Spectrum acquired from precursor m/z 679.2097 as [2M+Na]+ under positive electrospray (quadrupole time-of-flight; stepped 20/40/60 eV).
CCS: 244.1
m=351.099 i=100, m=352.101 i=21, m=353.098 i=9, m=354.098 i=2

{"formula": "C14H20N2O5S", "precursor_ion": "C28H40N4NaO10S2+", "rdbe": "6"}
